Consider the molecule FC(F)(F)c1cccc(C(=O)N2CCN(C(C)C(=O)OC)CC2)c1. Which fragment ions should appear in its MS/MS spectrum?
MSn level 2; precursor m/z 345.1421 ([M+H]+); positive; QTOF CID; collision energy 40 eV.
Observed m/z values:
Large (over 30%): 173.021 [C8H4F3O+], 242.079 [C12H11F3NO+]
Medium (5 to 30%): 145.027 [C7H4F3+], 216.063 [C10H9F3NO+], 285.121 [C14H16F3N2O+], 302.100 [C14H15F3NO3+]
